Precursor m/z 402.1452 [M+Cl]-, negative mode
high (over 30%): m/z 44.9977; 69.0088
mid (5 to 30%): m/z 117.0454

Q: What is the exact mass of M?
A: 367.1757
Q: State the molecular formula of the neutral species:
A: C18H21N7O2
Q: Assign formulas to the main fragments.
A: 69.0088 C2HN2O-
Q: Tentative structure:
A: O=C(NCC1CCCN(Cc2ncon2)C1)c1cccc(-n2cncn2)c1
Q: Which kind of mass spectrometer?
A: Orbitrap ID-X
Q: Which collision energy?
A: 60% (normalized)
